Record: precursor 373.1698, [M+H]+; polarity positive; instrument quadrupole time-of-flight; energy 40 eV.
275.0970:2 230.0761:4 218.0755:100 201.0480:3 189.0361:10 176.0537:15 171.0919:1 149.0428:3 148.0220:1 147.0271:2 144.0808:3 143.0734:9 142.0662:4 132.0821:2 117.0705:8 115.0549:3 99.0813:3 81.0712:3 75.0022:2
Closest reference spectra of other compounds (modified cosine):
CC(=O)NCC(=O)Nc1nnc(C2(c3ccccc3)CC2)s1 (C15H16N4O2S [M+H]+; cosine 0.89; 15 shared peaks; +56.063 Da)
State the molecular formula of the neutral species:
C19H24N4O2S
Formula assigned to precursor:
C19H25N4O2S+
Compound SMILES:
c1cccc(C2(c3nnc(NC(=O)CNC(=O)CCC(C)C)s3)CC2)c1
